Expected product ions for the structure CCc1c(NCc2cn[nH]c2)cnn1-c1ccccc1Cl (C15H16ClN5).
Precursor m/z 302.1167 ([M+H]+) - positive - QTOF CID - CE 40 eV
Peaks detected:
big peaks [30-100%]	81.045 [C4H5N2+] 169.076 [C11H9N2+] 205.053 [C11H10ClN2+]
mid-size peaks [5-30%]	95.060 [C5H7N2+] 96.068 [C5H8N2+] 131.060 133.064 138.011 143.074 148.087 155.061 [C10H7N2+] 164.027 166.043 170.084 [C11H10N2+] 178.042 186.103 [C11H12N3+] 188.027 [C11H7ClN+]
Collision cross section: 169.8
